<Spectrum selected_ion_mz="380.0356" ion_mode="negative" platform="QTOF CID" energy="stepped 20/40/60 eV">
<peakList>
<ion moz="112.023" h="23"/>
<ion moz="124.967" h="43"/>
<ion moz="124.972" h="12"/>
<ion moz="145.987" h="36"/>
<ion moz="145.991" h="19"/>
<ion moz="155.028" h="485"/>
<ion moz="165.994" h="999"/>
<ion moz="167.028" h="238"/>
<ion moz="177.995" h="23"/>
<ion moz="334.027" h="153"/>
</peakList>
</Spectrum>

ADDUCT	[M+HCOO]-
FORMULA	C12H12F3N3OS2
SMILES	O=C(NCCc1nc(C(F)(F)F)cs1)NCc1cccs1
